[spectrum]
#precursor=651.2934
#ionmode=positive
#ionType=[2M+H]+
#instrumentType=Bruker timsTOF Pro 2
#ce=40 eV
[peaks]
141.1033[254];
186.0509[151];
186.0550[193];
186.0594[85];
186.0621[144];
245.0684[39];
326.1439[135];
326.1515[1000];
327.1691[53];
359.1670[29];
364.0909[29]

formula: C18H19N3O3
smiles: Cc1cccc2c(O)c(C(=O)N3CCCC4C(=O)NCC43)cnc12
